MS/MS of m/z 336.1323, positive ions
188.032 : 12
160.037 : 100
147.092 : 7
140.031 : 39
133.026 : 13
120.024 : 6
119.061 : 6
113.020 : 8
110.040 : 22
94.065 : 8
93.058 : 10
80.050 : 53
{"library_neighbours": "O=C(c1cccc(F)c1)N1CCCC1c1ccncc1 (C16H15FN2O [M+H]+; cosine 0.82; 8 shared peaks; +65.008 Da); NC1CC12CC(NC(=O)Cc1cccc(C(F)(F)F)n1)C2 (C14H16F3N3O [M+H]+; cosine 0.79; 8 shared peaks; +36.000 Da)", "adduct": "[M+H]+", "candidate_formulas": "C11H24ClF2N3O2S (+1.3 ppm), C17H16F3N3O (+1.4 ppm), C10H22FNO10 (+6.7 ppm), C11H19ClFN7O2 (-6.7 ppm), C17H22ClN3S (+8.1 ppm); 57 CHNOPSFCl formulas within 10 ppm", "formula": "C17H16F3N3O", "fragments": "160.037 C7H5F3N+; 140.031 C7H4F2N+; 80.050 C5H6N+", "name": "2-methyl-3-[2-(pyridin-4-yl)pyrrolidine-1-carbonyl]-6-(trifluoromethyl)pyridine", "smiles": "c1cnccc1C1CCCN1C(=O)c1ccc(C(F)(F)F)nc1C", "instrument": "Bruker timsTOF Pro 2", "collision_energy": "60 eV", "ccs": "183.5"}
